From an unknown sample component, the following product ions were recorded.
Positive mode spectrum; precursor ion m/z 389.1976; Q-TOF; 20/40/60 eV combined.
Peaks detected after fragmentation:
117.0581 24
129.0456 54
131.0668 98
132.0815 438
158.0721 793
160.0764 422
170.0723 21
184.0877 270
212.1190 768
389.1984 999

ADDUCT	[M+H]+
FORMULA	C23H24N4O2
GROUPS	ester; aniline nitrogen; benzene ring; piperidine
SMILES	CN1CCc2ccc(C(=O)OC3CCN(c4nncc5ccccc45)CC3)cc21
NAME	1-(phthalazin-1-yl)piperidin-4-yl 1-methyl-2,3-dihydro-1H-indole-6-carboxylate
